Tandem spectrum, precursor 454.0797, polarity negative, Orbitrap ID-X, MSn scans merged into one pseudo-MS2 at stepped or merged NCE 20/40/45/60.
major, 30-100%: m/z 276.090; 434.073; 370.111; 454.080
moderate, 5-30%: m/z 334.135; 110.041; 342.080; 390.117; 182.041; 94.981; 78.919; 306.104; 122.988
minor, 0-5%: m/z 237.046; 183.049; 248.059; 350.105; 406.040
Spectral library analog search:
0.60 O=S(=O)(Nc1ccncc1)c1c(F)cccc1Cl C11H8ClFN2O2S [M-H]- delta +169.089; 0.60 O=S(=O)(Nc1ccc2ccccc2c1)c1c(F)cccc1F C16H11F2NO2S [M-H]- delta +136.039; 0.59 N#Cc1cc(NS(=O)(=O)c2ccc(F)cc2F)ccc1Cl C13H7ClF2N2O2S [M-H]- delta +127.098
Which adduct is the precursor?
[M-H]-
Molecular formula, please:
C20H20ClF2N3O3S
Which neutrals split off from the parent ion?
FH (hydrogen fluoride) to 434.073
Is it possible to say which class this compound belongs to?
Sulfanilides
Give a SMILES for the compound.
C1CCC2CN(C(=O)c3cc(S(=O)(=O)Nc4ccccc4F)c(F)cc3Cl)CCN12
